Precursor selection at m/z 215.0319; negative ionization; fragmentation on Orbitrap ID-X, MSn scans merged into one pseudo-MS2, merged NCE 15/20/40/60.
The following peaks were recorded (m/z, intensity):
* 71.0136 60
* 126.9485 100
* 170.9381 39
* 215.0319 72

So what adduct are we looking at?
[M+Cl]-
Composition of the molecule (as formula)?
C6H12O6
What's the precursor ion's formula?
C6H12ClO6-
Assign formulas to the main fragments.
71.0136 C3H3O2-
Identify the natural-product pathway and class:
Carbohydrates / Polyols
Q: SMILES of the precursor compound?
C1(O)C(O)C(O)C(O)C(O)C1O
Record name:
inositol
Taxonomic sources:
Glycine max, Pisum sativum, Phaseolus vulgaris and others
